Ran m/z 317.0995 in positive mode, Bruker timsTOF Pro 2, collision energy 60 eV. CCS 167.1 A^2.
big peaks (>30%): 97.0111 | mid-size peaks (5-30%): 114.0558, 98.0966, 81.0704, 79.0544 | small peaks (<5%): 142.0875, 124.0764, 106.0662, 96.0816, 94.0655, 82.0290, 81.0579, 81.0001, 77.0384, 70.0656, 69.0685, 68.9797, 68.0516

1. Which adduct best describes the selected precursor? [M+H]+
2. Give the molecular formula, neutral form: C13H20N2O3S2
3. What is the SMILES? CS(=O)(=O)C1CCCN(C(=O)NCc2cccs2)CC1
